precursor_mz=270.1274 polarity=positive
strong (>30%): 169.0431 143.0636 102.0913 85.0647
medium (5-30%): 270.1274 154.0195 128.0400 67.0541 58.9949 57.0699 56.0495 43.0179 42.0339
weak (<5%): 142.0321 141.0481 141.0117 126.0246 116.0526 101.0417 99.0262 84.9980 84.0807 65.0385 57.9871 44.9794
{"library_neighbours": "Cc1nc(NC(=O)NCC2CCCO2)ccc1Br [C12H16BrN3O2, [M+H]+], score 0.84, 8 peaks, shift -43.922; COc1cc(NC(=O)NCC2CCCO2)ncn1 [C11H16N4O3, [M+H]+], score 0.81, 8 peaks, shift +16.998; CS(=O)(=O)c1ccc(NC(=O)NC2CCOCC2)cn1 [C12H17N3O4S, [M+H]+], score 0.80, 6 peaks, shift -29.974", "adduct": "[M+H]+", "formula": "C12H19N3O2S", "fragments": "169.0431 C7H9N2OS+, 143.0636 C6H11N2S+, 102.0913 C5H12NO+", "smiles": "CCc1nc(NC(=O)NCC2CCCO2)sc1C", "instrument": "Orbitrap ID-X, MSn scans merged into one pseudo-MS2", "collision_energy": "stepped or merged NCE 15/20/40/60"}
